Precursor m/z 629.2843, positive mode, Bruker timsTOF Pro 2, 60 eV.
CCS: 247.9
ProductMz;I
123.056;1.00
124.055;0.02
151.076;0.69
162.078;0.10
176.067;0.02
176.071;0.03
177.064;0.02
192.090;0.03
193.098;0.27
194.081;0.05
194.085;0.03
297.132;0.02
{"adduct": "[2M+H]+", "formula": "C16H18N4O3", "fragments": "193.098 C10H13N2O2+; 151.076 C9H11O2+", "smiles": "CCc1cc(-c2nc(Cc3ccc(OC)c(OC)c3)no2)n[nH]1"}
